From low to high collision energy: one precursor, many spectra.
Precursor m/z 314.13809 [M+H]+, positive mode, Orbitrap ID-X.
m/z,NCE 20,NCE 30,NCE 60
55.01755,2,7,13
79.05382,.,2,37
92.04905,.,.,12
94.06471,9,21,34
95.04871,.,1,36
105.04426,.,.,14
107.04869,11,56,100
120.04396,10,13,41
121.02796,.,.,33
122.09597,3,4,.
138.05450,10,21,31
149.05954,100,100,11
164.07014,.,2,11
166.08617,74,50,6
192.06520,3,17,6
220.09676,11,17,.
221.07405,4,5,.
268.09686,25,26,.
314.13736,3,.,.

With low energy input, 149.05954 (C9H9O2+) is the prominent product ion; with high energy input, 107.04869 (C7H7O+) is.
What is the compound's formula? C18H19NO4
2D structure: CCOC(=O)c1cccc(NC(=O)CCOc2ccccc2)c1
